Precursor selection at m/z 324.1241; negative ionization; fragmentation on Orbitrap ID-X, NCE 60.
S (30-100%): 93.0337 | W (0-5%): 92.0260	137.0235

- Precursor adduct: [M-H]-
- Suggest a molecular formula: C19H19NO4
- List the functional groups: carboxylic acid; amide; benzene ring
- Elucidated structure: O=C(O)c1ccc(OCCNC(=O)C2CCc3ccccc32)cc1
